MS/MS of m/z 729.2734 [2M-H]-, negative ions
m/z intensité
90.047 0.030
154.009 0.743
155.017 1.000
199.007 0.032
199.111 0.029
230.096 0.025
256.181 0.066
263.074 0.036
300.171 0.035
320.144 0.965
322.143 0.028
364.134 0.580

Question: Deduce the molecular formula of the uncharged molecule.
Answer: C17H23N3O4S
Question: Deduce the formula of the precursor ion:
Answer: C34H45N6O8S2-
Question: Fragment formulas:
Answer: 364.134 C17H22N3O4S-, 320.144 C16H22N3O2S-, 199.007 C8H7O4S-, 155.017 C7H7O2S-, 90.047 C7H6-
Question: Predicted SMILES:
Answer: CCc1c(NS(=O)(=O)c2ccc(C(=O)O)c(C)c2)cnn1CC(C)C
Question: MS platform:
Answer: Bruker timsTOF Pro 2
Question: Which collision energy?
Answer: 60 eV
Question: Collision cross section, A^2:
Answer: 270.8
